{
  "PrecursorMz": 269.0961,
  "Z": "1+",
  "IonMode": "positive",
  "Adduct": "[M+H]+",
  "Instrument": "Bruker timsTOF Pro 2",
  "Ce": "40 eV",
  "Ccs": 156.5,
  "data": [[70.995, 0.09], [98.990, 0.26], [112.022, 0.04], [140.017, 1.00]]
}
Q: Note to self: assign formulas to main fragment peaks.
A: 140.017 C6H6NOS+; 112.022 C5H6NS+
Q: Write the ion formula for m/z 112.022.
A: C5H6NS+
Q: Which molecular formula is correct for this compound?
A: C12H16N2O3S
Q: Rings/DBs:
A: 6
Q: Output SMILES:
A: Cc1nc(C(=O)N2CCCC(C(=O)O)C2)c(C)s1
